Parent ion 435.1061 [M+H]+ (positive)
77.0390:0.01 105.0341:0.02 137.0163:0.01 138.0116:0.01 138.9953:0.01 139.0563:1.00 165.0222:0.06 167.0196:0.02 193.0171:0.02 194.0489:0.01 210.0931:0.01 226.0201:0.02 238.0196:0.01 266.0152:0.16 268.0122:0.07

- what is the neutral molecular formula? C20H20ClFN4O2S
- Top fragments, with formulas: 266.0152 C11H9ClN3OS+, 139.0563 C8H8FO+
- Structural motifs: amide, methoxy, thioether, benzene ring, aryl fluoride, aryl chloride
- Candidate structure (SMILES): COc1ccc(CN(C)C(=O)CSc2nnc(-c3ccccc3Cl)n2C)cc1F
- MS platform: Bruker timsTOF Pro 2
- Collision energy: 40 eV
- Collision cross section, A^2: 203.1
